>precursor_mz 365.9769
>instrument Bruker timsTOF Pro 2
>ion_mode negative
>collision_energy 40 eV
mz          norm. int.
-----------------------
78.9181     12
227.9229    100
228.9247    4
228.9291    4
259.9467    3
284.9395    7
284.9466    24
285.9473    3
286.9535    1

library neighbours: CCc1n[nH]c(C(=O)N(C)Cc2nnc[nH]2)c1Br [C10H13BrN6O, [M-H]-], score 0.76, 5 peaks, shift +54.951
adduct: [M-H]-
neutral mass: 366.9835
formula: C13H11BrClN5O
fragments: 227.9229 C8H4BrClN-, 78.9181 Br-
name: 5-bromo-3-chloro-N-methyl-N-[(4H-1,2,4-triazol-3-yl)methyl]-1H-indole-2-carboxamide
smiles: CN(Cc1nnc[nH]1)C(=O)c1[nH]c2ccc(Br)cc2c1Cl
